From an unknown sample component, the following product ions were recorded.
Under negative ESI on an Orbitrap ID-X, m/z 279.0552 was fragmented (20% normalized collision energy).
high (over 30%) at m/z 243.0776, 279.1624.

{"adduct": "[M+Cl]-", "neutral_mass": "244.0859", "precursor_ion": "C10H13ClFN2O4-", "fragments": "243.0776 C10H12FN2O4-", "neutral_losses": "ClH (hydrogen chloride) to 243.0776", "formula": "C10H13FN2O4", "rdbe": "5", "class": "Nucleosides, nucleotides, and analogues > Pyrimidine nucleosides > Pyrimidine 2,3-dideoxyribonucleosides", "groups": "alcohol; pyrimidine", "smiles": "Cc1cn(C2CC(F)C(CO)O2)c(=O)[nH]c1=O", "name": "Alovudine"}
